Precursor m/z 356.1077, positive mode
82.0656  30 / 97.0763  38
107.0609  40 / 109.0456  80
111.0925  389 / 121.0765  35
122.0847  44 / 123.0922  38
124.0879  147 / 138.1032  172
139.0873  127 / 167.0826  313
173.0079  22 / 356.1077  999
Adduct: [M+H]+
Candidate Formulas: C15H18FN3O4S (+0.6 ppm), C12H19F2N3O5S (-2.6 ppm), C19H10FN7 (+6.3 ppm); 91 CHNOPSFCl formulas within 10 ppm
Formula: C15H18FN3O4S
Precursor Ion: C15H19FN3O4S+
Diagnostic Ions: 109.0456 = fluorobenzyl
Smiles: Cc1cc(F)cc(S(=O)(=O)NC(C(=O)O)c2c(C)nn(C)c2C)c1
Instrument: Bruker timsTOF Pro 2
Collision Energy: 20/40/60 eV combined
Ccs: 180.7
